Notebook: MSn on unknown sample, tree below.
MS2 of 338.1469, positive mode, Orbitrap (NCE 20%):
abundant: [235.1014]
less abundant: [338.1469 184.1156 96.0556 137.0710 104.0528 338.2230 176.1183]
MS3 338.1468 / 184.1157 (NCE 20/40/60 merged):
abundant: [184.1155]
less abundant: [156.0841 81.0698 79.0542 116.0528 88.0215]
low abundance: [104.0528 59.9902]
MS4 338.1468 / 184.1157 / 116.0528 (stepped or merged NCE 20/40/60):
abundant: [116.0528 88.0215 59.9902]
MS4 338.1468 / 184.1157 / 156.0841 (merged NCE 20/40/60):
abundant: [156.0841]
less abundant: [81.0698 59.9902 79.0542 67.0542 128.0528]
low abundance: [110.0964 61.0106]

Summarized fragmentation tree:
C15H24N5S2+, minus C5H6N4S gives C10H18NS+, minus C5H8 gives C5H10NS+
C15H24N5S2+, minus C5H6N4S gives C10H18NS+, minus C2H4 gives C8H14NS+
1. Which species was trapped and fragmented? [M+H]+
2. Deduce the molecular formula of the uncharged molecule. C15H23N5S2
3. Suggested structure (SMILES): C1CN(C2(CNc3nn4cc(C)nc4s3)CCCC2)CCS1
